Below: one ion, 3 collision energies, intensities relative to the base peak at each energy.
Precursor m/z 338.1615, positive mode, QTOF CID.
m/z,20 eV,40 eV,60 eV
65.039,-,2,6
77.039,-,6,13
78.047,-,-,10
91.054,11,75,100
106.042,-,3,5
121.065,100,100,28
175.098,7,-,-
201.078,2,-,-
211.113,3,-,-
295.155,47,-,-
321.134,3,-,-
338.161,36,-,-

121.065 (C8H9O+) dominates at low energy and 91.054 (C7H7+) at high energy.
Which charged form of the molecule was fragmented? [M+H]+. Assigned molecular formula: C18H19N5O2. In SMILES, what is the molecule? c1c(CNC(=O)Nc2ncn(Cc3ccccc3)n2)cccc1OC. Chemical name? 3-(1-benzyl-1H-1,2,4-triazol-3-yl)-1-[(3-methoxyphenyl)methyl]urea.
